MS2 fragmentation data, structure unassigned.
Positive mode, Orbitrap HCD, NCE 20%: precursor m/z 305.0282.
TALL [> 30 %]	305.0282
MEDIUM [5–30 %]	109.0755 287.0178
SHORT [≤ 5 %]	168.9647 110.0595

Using [M+H]+, the arithmetic 305.0282 - 1.0073 gives 304.0209 Da for M.
Allowing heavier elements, C14H13BrN2O fits at -0.7 ppm (RDBE 9).
Sub-formulas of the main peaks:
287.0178 C14H12BrN2+, loss of water (H2O)
168.9647 C7H6Br+, loss of C7H8N2O
109.0755 C6H9N2+, loss of C8H5BrO
Which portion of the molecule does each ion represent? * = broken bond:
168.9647 *Cc1ccc(Br)cc1
109.0755 *Nc1cccc(C)n1
Pretty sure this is 2-(4-bromophenyl)-N-(6-methylpyridin-2-yl)acetamide, C14H13BrN2O, SMILES c1(C)cccc(NC(=O)Cc2ccc(Br)cc2)n1.
